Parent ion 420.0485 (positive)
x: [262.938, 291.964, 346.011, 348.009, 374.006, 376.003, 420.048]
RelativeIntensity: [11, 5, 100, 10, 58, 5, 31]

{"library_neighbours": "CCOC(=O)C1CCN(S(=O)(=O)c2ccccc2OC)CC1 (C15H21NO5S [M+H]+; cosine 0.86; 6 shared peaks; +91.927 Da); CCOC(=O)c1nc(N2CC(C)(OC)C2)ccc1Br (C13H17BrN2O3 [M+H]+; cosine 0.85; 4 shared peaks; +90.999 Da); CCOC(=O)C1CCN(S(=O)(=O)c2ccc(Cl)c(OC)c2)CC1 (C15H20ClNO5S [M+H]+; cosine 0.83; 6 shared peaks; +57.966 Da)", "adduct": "[M+H]+", "formula": "C16H22BrNO5S", "neutral_losses": "C2H6O (ethanol) to 374.006", "smiles": "CCOC(=O)C1CCCN(S(=O)(=O)c2ccc(Br)c(OCC)c2)C1", "instrument": "Bruker timsTOF Pro 2", "collision_energy": "20 eV", "ccs": "187.4"}
